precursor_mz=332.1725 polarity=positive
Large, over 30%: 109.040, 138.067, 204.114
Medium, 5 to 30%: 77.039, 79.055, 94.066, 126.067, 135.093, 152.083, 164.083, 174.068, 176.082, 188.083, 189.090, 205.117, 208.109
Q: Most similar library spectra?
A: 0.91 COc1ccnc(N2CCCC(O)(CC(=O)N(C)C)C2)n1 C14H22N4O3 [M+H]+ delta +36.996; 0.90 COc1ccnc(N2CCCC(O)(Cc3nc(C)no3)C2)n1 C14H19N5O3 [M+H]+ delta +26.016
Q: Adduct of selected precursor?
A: [M+H]+
Q: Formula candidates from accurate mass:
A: C16H21N5O3 (+2.4 ppm), C11H22ClN9O (+5.0 ppm), C10H26ClN5O5 (+9.0 ppm), C13H22F5N3O (-9.3 ppm); 36 CHNOPSFCl formulas within 10 ppm
Q: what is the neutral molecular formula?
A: C16H21N5O3
Q: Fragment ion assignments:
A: 204.114 C11H14N3O+; 188.083 C10H10N3O+; 176.082 C9H10N3O+; 164.083 C8H10N3O+; 138.067 C6H8N3O+; 135.093 C8H11N2+; 126.067 C5H8N3O+; 109.040 C5H5N2O+
Q: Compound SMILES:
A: COc1ccnc(N2CCCC(O)(Cc3nc(C4CC4)no3)C2)n1
Q: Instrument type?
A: Bruker timsTOF Pro 2
Q: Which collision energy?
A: 60 eV
Q: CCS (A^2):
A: 175.4
